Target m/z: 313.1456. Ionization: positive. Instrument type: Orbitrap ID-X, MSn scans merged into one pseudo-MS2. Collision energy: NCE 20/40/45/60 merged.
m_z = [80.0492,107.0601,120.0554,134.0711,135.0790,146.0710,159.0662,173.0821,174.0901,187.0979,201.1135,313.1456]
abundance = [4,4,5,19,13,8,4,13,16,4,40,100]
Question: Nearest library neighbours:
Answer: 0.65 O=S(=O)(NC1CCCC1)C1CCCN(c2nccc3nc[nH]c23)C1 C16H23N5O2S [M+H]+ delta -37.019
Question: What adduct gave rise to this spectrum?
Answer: [M+H]+
Question: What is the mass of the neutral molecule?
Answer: 312.1386
Question: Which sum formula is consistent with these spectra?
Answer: C17H17FN4O
Question: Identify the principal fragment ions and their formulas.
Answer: 201.1135 C11H13N4+; 174.0901 C9H10N4+; 173.0821 C9H9N4+; 146.0710 C8H8N3+; 120.0554 C6H6N3+
Question: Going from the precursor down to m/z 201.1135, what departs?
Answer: C6H5FO
Question: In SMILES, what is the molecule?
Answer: Fc1ccc(OCCNc2nccn3nc(C4CC4)cc23)cc1
Question: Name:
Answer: 2-cyclopropyl-N-[2-(4-fluorophenoxy)ethyl]pyrazolo[1,5-a]pyrazin-4-amine
